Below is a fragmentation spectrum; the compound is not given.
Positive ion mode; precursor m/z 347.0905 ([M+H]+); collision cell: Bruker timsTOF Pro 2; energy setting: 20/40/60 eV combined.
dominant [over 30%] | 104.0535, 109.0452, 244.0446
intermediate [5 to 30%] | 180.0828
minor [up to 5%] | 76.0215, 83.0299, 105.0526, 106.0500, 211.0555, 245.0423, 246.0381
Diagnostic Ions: 109.0452 = fluorobenzyl
Formula: C14H19FN2O3S2
Rdbe: 6
Groups: amide; sulfonamide; thioether; benzene ring; aryl fluoride
Smiles: O=C(Cc1ccc(F)cc1)NCCS(=O)(=O)N1CCSCC1
